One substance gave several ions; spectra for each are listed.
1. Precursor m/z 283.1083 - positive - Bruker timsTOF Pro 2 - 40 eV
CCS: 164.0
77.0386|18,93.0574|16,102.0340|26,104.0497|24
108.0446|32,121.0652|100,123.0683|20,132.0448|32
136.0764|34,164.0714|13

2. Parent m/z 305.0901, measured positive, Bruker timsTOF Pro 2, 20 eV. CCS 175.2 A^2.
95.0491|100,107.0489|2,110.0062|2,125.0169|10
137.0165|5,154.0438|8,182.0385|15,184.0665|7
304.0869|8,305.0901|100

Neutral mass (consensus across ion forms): 282.1010 from 283.1083 as [M+H]+; 282.1009 from 305.0901 as [M+Na]+
Based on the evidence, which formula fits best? C16H14N2O3. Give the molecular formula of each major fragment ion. from the [M+H]+ precursor, 136.0764 C8H10NO+; 132.0448 C8H6NO+; 108.0446 C6H6NO+; 104.0497 C7H6N+; 102.0340 C7H4N+. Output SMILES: COc1ccc(NC(=O)COc2ccccc2C#N)cc1.
